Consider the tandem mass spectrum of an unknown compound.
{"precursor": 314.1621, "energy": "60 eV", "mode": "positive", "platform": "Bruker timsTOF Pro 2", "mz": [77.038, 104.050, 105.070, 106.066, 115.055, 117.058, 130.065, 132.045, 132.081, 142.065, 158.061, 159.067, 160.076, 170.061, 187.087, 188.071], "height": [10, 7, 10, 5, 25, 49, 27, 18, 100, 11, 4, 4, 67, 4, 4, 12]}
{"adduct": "[M+H-H2O]+", "formula": "C16H21N5O3", "smiles": "N(Cc1cc(OC2CCN(Cc3noc(C)n3)C2)ccn1)C(C)=O"}
